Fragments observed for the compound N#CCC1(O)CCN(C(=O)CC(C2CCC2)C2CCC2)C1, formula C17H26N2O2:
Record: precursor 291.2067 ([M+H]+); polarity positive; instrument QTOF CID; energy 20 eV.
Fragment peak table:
67.0544 6
81.0701 14
95.0856 3
109.0764 5
123.1172 36
125.0348 2
127.0869 18
153.0664 20
169.0977 8
291.2071 100
CCS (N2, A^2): 172.8
